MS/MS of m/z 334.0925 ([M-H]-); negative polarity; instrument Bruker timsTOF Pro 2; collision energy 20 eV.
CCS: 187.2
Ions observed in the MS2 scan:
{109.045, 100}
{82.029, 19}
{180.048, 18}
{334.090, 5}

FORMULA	C17H18FNO3S
PRECURSOR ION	C17H17FNO3S-
FRAGMENTS	180.048 C9H10NOS-; 109.045 C7H6F-; 82.029 C4H4NO-
SMILES	O=C(O)c1sccc1CN1CCC(O)(Cc2ccc(F)cc2)C1
